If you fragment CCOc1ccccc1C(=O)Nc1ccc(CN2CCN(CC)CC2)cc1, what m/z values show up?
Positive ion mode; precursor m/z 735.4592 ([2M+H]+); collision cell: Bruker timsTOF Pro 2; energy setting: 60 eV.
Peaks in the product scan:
121.0658	7
149.0605	100
254.1187	43
CCS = 275.0
